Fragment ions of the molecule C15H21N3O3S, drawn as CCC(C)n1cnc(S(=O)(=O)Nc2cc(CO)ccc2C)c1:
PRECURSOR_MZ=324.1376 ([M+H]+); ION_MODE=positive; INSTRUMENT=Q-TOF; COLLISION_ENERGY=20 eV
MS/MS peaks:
306.127 999 C15H20N3O2S+
172.067 226
137.084 225 C8H11NO+
119.074 199 C8H9N+
173.075 191
242.166 184
250.065 152 C11H12N3O2S+
CCS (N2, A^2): 171.8
